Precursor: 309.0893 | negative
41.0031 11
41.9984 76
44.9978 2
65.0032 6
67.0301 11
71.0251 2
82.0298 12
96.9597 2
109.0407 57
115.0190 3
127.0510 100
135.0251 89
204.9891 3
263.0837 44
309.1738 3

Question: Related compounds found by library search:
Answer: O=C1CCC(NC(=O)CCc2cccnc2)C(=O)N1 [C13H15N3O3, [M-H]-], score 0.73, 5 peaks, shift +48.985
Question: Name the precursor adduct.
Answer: [M+HCOO]-
Question: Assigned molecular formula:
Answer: C13H13FN2O3
Question: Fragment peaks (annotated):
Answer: 135.0251 C8H4FO-; 127.0510 C5H7N2O2-; 41.9984 CNO-
Question: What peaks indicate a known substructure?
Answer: 41.9984 = cyanate
Question: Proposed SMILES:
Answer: O=C1CCC(NC(=O)Cc2ccc(F)cc2)C(=O)N1
Question: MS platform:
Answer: Orbitrap ID-X, MSn scans merged into one pseudo-MS2
Question: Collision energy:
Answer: stepped or merged NCE 20/30/40/60
